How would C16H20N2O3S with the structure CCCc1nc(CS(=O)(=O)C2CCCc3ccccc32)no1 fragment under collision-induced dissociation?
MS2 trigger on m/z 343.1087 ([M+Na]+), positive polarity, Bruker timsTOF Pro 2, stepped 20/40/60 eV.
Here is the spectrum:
149.069	100
131.086	60
213.030	21
91.055	20
208.132	8
343.110	7
129.072	5
174.128	4
